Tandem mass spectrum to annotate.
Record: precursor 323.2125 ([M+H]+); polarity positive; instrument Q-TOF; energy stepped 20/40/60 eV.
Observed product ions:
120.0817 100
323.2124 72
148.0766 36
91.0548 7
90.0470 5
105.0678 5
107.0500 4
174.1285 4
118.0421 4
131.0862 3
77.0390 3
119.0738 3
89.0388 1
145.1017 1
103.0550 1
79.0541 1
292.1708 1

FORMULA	C21H26N2O
RDBE	10
GROUPS	amide; tertiary amine; benzene ring
SMILES	CNC(=O)c1ccc(CN2CCCC(c3ccccc3)CC2)cc1
